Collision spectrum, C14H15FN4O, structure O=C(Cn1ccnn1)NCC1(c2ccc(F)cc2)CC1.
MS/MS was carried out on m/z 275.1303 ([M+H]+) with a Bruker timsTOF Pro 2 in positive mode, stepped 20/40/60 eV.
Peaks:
(149.077,1000) C10H10F+
(275.131,972) C14H16FN4O+
(121.046,909) C8H6F+
(109.045,750) C7H6F+
(101.039,283)
(146.054,198) C10H7F+
(161.077,108)
(133.046,96) C9H6F+
(134.053,96) C9H7F+
(127.059,64)
(99.056,62)
(129.070,60)
